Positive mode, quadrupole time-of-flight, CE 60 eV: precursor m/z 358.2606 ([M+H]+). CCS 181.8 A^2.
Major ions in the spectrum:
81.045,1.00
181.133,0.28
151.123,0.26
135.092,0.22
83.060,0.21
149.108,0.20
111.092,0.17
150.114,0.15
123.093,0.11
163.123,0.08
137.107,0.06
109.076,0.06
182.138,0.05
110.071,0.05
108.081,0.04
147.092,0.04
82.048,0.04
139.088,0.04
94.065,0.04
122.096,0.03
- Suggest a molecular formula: C20H31N5O
- What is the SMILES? Cc1nn(C)c(C)c1C1OCCC1CNCc1ccnn1C1CCCC1
